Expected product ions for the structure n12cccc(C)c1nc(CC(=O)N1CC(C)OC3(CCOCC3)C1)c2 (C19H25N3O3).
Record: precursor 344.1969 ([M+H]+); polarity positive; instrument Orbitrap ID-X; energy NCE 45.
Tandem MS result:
58.065 2 [C3H8N+], 97.065 4 [C6H9O+], 145.076 100 [C9H9N2+], 154.123 3 [C9H16NO+], 172.133 4 [C9H18NO2+], 173.071 30 [C10H9N2O+], 191.082 10, 230.129 9 [C13H16N3O+], 326.186 12 [C19H24N3O2+], 344.197 6 [C19H26N3O3+]
